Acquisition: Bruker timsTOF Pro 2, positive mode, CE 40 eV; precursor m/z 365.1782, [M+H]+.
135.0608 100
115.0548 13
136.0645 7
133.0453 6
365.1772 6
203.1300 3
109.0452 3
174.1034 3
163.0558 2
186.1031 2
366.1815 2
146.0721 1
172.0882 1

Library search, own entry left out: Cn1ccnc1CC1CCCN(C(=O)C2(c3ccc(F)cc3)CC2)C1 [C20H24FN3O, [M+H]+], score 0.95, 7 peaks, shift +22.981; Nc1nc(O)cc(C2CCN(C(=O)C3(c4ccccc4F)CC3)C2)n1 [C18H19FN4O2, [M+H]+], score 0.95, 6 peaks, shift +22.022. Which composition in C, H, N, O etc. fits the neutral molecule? C21H21FN4O. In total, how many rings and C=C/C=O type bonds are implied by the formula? 13. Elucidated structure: O=C(N1CCCC(c2nnc3ccccn23)C1)C1(c2cccc(F)c2)CC1.
